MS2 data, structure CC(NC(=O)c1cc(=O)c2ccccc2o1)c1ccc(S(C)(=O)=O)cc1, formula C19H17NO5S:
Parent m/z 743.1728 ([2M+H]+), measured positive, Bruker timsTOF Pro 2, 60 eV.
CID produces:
(121.0654 | 27)  (147.0446 | 5)  (183.0482 | 59)  (185.0443 | 2)  (190.0505 | 100)  (372.0911 | 22).
